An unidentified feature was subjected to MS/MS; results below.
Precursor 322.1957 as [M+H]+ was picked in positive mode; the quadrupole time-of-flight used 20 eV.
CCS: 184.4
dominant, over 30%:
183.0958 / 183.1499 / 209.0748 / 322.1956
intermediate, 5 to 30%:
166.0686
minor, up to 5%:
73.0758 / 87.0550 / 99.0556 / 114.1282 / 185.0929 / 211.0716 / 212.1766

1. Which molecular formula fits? C17H27N3OS
2. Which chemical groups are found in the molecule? tertiary amine, urea, thiophene
3. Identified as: 1-(4-methylcyclohexyl)-3-(2-{4H,5H,6H,7H-thieno[3,2-c]pyridin-5-yl}ethyl)urea
4. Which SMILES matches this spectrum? C1CC(NC(=O)NCCN2CCc3sccc3C2)CCC1C
